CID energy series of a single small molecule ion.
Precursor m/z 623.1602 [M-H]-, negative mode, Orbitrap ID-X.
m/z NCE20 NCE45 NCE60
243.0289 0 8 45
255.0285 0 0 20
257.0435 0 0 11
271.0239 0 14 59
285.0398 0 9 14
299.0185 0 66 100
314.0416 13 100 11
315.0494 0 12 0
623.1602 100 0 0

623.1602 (C28H31O16-) is most intense at low collision energy but is overtaken by 299.0185 (C15H7O7-) at high collision energy.
fragments: 315.0494 C16H11O7-; 314.0416 C16H10O7-; 299.0185 C15H7O7-; 285.0398 C15H9O6-; 271.0239 C14H7O6-; 257.0435 C14H9O5-; 255.0285 C14H7O5-
formula: C28H32O16
class: Flavonoid glycosides
np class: Shikimates and Phenylpropanoids > Flavonoids > Flavonols
smiles: COc1cc(-c2oc3cc(O)cc(O)c3c(=O)c2OC2OC(CO)C(O)C(O)C2OC2OC(C)C(O)C(O)C2O)ccc1O
name: Isorhamnetin 3-neohesperidoside
reported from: Calendula officinalis, Zea mays
